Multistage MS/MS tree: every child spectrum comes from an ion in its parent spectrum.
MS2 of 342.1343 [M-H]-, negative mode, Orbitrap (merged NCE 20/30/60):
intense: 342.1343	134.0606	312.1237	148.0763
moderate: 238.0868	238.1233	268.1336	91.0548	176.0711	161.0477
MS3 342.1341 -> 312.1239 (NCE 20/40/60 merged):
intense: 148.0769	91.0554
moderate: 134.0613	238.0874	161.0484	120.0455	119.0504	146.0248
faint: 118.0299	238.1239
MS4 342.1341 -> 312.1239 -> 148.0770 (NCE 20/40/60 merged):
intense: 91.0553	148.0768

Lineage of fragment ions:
C19H20NO5- -(CH2O)-> C18H18NO4- -(C9H8O3)-> C9H10NO-
- Proposed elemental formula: C19H21NO5
- SMILES: OC(=O)c1ccc(C)c(C(=O)N(C)C(CO)c2ccc(OC)cc2)c1
